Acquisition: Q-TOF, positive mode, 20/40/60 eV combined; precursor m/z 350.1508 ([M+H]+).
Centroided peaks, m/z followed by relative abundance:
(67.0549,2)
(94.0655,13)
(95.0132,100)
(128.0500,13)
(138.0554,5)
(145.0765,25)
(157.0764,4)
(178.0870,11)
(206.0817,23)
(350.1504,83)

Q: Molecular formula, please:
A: C20H19N3O3
Q: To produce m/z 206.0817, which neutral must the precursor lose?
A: C9H8N2
Q: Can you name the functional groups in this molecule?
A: amide; benzene ring; pyridine; piperidine; furan
Q: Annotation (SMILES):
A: O=C(Nc1ccc2ccccc2n1)C1CCCN(C(=O)c2ccco2)C1
